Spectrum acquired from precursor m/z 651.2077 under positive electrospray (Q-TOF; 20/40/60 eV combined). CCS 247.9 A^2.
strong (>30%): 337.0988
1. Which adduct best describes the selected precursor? [2M+Na]+
2. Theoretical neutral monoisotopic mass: 314.1089
3. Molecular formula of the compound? C17H18N2O2S
4. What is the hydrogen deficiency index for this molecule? 10
